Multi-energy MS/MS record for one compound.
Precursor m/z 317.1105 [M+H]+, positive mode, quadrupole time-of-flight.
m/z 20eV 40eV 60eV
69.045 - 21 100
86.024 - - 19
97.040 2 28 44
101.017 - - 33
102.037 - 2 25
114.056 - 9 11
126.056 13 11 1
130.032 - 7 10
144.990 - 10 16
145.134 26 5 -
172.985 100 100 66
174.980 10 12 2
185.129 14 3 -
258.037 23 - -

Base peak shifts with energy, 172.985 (C5H5N2OS2+) first, then 69.045 (C3H5N2+) at the top of the ramp.
- Fragmentation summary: 258.037 C9H12N3O2S2+; 185.129 C9H17N2O2+; 172.985 C5H5N2OS2+; 145.134 C7H17N2O+; 144.990 C4H5N2S2+; 126.056 C6H8NO2+; 114.056 C5H8NO2+; 102.037 C4H8NS+
- Anyone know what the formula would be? C12H20N4O2S2
- Can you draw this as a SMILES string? CCN(CC(=O)NC(C)C)C(=O)CSc1nnc(C)s1
- Structure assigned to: 2-{N-ethyl-2-[(5-methyl-1,3,4-thiadiazol-2-yl)sulfanyl]acetamido}-N-(propan-2-yl)acetamide
